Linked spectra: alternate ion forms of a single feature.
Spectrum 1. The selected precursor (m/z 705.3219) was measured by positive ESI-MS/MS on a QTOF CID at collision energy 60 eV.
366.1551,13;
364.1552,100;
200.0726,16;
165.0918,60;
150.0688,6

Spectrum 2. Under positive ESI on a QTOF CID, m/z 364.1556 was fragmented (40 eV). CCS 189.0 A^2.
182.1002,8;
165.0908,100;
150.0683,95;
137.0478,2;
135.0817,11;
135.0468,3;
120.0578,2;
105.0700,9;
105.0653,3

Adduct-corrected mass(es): 341.1663 from 705.3219 as [2M+Na]+; 341.1664 from 364.1556 as [M+Na]+.
Anyone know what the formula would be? C17H27NO4S. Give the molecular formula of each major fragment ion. from the [M+Na]+ precursor, 165.0908 C10H13O2+; 150.0683 C9H10O2+; 135.0817 C9H11O+; 135.0468 C5H11O2S+; 105.0700 C8H9+. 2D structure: COc1ccc(OC)c(C(C)NS(=O)(=O)CC2CCCCC2)c1. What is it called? 1-cyclohexyl-N-[1-(2,5-dimethoxyphenyl)ethyl]methanesulfonamide.
